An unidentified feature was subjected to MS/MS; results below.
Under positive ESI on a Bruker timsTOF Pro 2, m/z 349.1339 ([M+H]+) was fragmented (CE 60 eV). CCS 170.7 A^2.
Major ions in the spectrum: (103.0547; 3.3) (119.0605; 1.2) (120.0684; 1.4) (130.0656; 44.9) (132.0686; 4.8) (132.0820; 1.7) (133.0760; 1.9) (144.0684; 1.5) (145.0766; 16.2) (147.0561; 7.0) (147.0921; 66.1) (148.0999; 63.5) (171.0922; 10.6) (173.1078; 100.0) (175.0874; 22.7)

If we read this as [M+H]+, the neutral should be 349.1339 - 1.0073 = 348.1266 Da.
Taking C16H20N4O3S from the 87 candidates at 10 ppm (+2.9 ppm error, RDBE 9).
Identify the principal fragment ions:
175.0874 C10H11N2O+, loss of C6H10N2O2S
173.1078 C11H13N2+, loss of C5H8N2O3S
171.0922 C11H11N2+, loss of C5H10N2O3S
148.0999 C9H12N2+, loss of C7H9N2O3S
147.0921 C9H11N2+, loss of C7H10N2O3S
147.0561 C8H7N2O+, loss of C8H14N2O2S
145.0766 C9H9N2+, loss of C7H12N2O3S
132.0686 C8H8N2+, loss of C8H13N2O3S
130.0656 C9H8N+, loss of C7H13N3O3S
Product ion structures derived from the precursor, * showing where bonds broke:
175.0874 *C(=O)Nc1cccc2c1N(*)CCC2
148.0999 *Nc1cccc2c1N(*)CCC2
147.0921 *Nc1cccc2c1N(*)CCC2
145.0766 *Nc1cccc2c1N(*)CCC2
With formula C16H20N4O3S, the structure that explains the spectrum is n1(C)cc(S(=O)(=O)N2CCCc3cccc(NC(C)=O)c32)nc1C.
